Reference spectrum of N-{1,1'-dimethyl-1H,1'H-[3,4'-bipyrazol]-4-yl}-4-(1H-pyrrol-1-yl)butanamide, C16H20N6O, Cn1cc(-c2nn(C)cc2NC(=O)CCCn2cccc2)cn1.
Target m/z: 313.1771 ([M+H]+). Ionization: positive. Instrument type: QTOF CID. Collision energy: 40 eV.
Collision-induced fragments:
intense (30-100%): 228.1248 [C12H14N5+],136.0760 [C8H10NO+],200.0962,178.1081 [C8H12N5+]
moderate (5-30%): 204.0886 [C9H10N5O+],246.1355 [C12H16N5O+],118.0656 [C8H8N+],110.0717 [C5H8N3+]
Ion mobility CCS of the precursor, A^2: 171.8
